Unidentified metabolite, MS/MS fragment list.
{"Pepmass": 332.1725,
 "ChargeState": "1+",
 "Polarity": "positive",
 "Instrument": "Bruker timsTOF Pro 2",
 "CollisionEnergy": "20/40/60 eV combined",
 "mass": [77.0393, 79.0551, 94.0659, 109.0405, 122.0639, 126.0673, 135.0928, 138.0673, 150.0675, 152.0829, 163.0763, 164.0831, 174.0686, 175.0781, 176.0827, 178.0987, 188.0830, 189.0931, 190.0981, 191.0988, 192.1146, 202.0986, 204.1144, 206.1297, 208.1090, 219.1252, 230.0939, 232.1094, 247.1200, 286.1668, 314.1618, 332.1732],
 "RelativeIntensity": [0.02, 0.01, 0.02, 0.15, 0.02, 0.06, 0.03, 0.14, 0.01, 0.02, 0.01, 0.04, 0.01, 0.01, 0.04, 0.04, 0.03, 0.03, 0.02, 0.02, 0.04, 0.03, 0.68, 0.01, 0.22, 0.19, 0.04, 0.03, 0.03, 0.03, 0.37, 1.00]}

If [M+H]+ is correct, the neutral compound is 332.1725 - 1.0073 = 331.1652 Da.
For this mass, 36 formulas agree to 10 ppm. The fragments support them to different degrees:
C13H22FN5O4 -1.1 ppm, 94%
C16H21N5O3 +2.4 ppm, 98%
C10H22N9O2P +5.5 ppm, 98%
Fragment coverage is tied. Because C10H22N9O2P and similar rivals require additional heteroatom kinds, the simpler C16H21N5O3 is chosen (+2.4 ppm; RDBE 9).
Annotated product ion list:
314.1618 C16H20N5O2+, loss of water (H2O)
208.1090 C10H14N3O2+, loss of C6H8N2O
204.1144 C11H14N3O+, loss of C5H8N2O2
138.0673 C6H8N3O+, loss of C10H14N2O2
109.0405 C5H5N2O+, loss of C11H17N3O2
Explained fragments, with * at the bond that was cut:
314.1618 *C1(Cc2nc(C3CC3)no2)CCCN(c2nccc(OC)n2)C1
208.1090 *C1(O)CCCN(c2nccc(OC)n2)C1
Here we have 3-[(3-cyclopropyl-1,2,4-oxadiazol-5-yl)methyl]-1-(4-methoxypyrimidin-2-yl)piperidin-3-ol, C16H21N5O3, whose SMILES is COc1ccnc(N2CCCC(O)(Cc3nc(C4CC4)no3)C2)n1.
